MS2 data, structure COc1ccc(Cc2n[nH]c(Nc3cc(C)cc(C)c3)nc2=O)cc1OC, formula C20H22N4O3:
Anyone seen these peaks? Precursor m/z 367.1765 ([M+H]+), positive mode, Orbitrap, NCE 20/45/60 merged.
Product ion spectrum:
367.1769=100
147.0916=68
229.1087=48
151.0753=30
201.1026=27
188.0819=27
132.0680=13
55.0178=10
105.0697=7
214.0852=6
107.0489=6
120.0806=5
55.0289=4
146.0602=4
91.0540=3
108.0567=3
123.0803=3
173.0711=3
190.0977=3
159.0917=2
